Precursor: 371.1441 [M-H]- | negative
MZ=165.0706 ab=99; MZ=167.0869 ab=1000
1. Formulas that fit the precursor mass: C20H24N2O3S (+1.6 ppm), C14H26F2N2O5S (-4.5 ppm), C15H24F4N2O2S (+5.1 ppm), C17H26ClFN4S (-9.9 ppm), C15H29ClO8 (-10.0 ppm); 97 CHNOPSFCl formulas within 10 ppm
2. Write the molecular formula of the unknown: C20H24N2O3S
3. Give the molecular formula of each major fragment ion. 167.0869 C13H11-, 165.0706 C5H13N2O2S-
4. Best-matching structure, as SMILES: O=C(NCCN1CCS(=O)(=O)CC1)C(c1ccccc1)c1ccccc1
5. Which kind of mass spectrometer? Bruker timsTOF Pro 2
6. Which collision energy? 20/40/60 eV combined
7. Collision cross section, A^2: 189.9
